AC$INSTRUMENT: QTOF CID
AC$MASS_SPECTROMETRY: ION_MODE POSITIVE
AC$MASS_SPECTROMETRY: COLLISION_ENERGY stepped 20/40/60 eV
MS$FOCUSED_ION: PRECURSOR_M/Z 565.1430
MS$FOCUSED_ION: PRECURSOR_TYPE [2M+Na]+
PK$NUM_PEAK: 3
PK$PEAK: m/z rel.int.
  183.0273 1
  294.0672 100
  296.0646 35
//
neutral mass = 271.0775
formula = C13H15ClFNO2
